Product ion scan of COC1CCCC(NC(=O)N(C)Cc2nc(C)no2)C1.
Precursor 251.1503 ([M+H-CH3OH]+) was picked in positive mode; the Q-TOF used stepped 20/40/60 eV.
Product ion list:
251.1508 (100, C12H19N4O2+), 83.0238 (72, C3H3N2O+), 128.0828 (41, C5H10N3O+), 85.0407 (25, C3H5N2O+), 154.0604 (14, C6H8N3O2+), 77.0367 (5, C6H5+), 210.1238 (3, C10H16N3O2+)
